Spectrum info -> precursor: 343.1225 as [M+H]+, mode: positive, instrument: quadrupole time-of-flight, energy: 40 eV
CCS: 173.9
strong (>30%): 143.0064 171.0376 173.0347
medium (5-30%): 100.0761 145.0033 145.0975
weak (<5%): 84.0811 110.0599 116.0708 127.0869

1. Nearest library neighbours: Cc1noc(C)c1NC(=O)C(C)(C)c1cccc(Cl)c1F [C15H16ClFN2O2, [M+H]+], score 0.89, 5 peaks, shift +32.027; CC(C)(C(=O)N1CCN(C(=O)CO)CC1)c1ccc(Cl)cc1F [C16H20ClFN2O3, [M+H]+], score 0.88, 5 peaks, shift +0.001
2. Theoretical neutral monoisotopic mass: 342.1146
3. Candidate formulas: C17H18N4O2S (+0.5 ppm), C16H20ClFN2O3 (+1.7 ppm), C12H19ClN8S (+3.0 ppm); 74 CHNOPSFCl formulas within 10 ppm
4. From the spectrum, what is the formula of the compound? C16H20ClFN2O3
5. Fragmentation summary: 171.0376 C9H9ClF+, 145.0975 C6H13N2O2+, 110.0599 C6H8NO+, 100.0761 C5H10NO+, 84.0811 C5H10N+
6. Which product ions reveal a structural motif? 84.0811 = tetrahydropyridinium (piperidine type)
7. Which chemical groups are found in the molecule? amide; alcohol; benzene ring; piperidine; aryl fluoride; aryl chloride
8. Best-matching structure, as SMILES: CC(C)(C(=O)N1CCCC(O)(C(N)=O)C1)c1ccc(Cl)cc1F
